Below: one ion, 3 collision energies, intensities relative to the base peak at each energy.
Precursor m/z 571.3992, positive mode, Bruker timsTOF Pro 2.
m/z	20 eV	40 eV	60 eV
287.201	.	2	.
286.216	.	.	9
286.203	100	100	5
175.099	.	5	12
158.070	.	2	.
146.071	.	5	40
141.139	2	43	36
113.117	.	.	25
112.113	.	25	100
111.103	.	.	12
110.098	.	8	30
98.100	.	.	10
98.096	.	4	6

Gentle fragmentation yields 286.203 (C16H24N5+) as the main ion, while stronger fragmentation makes 112.113 (C7H14N+) the main ion.
{"adduct": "[2M+H]+", "fragments": "286.203 C16H24N5+; 175.099 C9H11N4+; 146.071 C8H8N3+; 141.139 C8H17N2+; 112.113 C7H14N+; 110.098 C7H12N+", "formula": "C16H23N5", "smiles": "CC1CCNCCC1NCc1nncn1-c1ccccc1"}
